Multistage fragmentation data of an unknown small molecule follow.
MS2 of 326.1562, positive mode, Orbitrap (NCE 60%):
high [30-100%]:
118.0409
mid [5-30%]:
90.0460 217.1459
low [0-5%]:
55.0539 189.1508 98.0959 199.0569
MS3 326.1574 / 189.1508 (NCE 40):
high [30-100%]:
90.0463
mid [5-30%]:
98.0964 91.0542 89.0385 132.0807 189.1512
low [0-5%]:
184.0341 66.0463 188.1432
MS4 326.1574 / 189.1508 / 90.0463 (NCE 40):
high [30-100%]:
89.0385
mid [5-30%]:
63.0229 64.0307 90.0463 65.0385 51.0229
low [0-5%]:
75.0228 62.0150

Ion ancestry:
C20H24NOS+, minus C7H5OS gives C13H19N+, minus C6H13N gives C7H6+
ADDUCT	[M+H]+
FORMULA	C20H23NOS
SMILES	O=C(c1ccc(CSc2ccccc2)cc1)N1CCCCCC1
